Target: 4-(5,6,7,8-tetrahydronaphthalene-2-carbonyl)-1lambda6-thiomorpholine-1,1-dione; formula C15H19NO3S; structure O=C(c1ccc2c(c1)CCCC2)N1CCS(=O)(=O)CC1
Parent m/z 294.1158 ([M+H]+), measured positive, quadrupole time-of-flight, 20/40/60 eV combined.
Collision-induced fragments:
91.055 ... 29 C7H7+
115.055 ... 4 C9H7+
116.063 ... 10 C9H8+
129.070 ... 6 C10H9+
131.086 ... 16 C10H11+
159.081 ... 100 C11H11O+
294.115 ... 3 C15H20NO3S+
